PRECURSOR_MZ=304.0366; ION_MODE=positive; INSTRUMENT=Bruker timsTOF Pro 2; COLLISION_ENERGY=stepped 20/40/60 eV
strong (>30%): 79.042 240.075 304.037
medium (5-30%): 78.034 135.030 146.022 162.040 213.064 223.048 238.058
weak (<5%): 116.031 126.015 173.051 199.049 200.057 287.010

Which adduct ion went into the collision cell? [M+H]+. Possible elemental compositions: C11H8F3N3O2S (+1.3 ppm), C14H10FN3S2 (-2.3 ppm), C10H7F2N3O6 (-3.2 ppm), C9H19ClNO2PS2 (+3.3 ppm), C8H10ClN7O2S (-4.0 ppm); 62 CHNOPSFCl formulas within 10 ppm. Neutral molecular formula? C11H8F3N3O2S. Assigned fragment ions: 146.022 C6H3F3N+; 79.042 C5H5N+; 78.034 C5H4N+. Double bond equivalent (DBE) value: 8. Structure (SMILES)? O=S(=O)(Nc1cc(C(F)(F)F)ccn1)c1cccnc1.
